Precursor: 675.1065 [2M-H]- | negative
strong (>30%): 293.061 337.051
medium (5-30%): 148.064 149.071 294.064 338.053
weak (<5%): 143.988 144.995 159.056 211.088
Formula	C14H14N2O6S
Fragments	148.064 C8H8N2O-
Smiles	Cc1cccc(C(N)=O)c1NS(=O)(=O)c1cc(C(=O)O)oc1C
Instrument	Bruker timsTOF Pro 2
Collision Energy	20/40/60 eV combined
Ccs	230.7
